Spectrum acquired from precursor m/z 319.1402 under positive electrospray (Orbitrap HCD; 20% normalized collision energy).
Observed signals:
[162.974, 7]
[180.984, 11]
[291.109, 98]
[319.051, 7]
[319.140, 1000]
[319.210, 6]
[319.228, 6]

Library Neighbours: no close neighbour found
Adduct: [M+H]+
Formula: C15H18N4O4
Precursor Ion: C15H19N4O4+
Neutral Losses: C2H4 (ethylene) to 291.109
Rdbe: 9
Smiles: CCOC(=O)c1ccc(Oc2nc(OC)nc(N(C)C)n2)cc1
